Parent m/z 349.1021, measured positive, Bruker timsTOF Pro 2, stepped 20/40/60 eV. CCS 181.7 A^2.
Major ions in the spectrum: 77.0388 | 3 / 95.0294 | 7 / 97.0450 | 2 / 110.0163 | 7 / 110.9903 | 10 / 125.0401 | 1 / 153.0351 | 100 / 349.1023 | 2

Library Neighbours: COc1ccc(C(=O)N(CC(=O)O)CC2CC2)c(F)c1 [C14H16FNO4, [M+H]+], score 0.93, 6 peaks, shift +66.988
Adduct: [M+H]+
Candidate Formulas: C13H20ClF3O5 (-0.9 ppm), C17H17FN2O3S (+1.2 ppm), C12H26ClO5PS (+6.1 ppm); 110 CHNOPSFCl formulas within 10 ppm
Formula: C17H17FN2O3S
Groups: amide; methoxy; benzene ring; piperazine; thiophene; aryl fluoride
Name: 1-(2-fluoro-4-methoxybenzoyl)-4-(thiophene-2-carbonyl)piperazine
Smiles: COc1ccc(C(=O)N2CCN(C(=O)c3cccs3)CC2)c(F)c1
